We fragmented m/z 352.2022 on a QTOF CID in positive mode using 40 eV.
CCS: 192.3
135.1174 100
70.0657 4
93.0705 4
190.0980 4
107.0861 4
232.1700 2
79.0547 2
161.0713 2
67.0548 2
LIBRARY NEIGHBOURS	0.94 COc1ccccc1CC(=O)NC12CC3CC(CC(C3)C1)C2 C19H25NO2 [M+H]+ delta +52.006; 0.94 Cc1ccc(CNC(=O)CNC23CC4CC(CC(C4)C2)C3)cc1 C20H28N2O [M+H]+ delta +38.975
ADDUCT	[M+H]+
NEUTRAL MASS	351.1947
FORMULA	C21H25N3O2
FRAGMENTS	190.0980 C10H12N3O+, 135.1174 C10H15+, 107.0861 C8H11+, 93.0705 C7H9+, 70.0657 C4H8N+
NAME	6-{[1-(adamantane-2-carbonyl)pyrrolidin-3-yl]oxy}pyridine-3-carbonitrile
SMILES	N#Cc1ccc(OC2CCN(C(=O)C3C4CC5CC(C4)CC3C5)C2)nc1
